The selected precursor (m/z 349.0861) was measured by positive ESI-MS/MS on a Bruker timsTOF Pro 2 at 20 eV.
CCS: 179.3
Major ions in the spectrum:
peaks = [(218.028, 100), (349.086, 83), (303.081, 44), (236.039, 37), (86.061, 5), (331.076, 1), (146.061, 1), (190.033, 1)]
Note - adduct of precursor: [M+H]+. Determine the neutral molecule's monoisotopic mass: 348.0780. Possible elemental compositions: C16H16N2O5S (+2.4 ppm), C15H21ClO5S (-2.9 ppm), C9H10F6N6O2 (+5.4 ppm), C9H21N2O8PS (+9.2 ppm), C20H16N2S2 (+9.6 ppm); 113 CHNOPSFCl formulas within 10 ppm. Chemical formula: C16H16N2O5S. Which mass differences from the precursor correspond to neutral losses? CH2O2 (formic acid (or H2O + CO)) to 303.081. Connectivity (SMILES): O1CCN(C(=O)c2csc(-c3ccc(OC)cc3)n2)C(C(=O)O)C1.
